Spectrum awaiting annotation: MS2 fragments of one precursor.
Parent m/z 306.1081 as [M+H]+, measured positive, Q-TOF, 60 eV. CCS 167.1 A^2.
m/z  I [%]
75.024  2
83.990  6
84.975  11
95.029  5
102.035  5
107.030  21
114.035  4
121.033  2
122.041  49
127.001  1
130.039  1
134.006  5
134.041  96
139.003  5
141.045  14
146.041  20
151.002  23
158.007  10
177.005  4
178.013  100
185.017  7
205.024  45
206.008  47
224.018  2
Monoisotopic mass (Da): 305.0998. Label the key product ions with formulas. 206.008 C10H5FNOS+; 205.024 C10H6FN2S+; 178.013 C9H5FNS+; 95.029 C6H4F+; 83.990 C3H2NS+. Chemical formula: C15H16FN3OS. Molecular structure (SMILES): CC1CN(C(=O)c2csc(-c3ccccc3F)n2)CCN1. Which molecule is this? 1-[2-(2-fluorophenyl)-1,3-thiazole-4-carbonyl]-3-methylpiperazine.
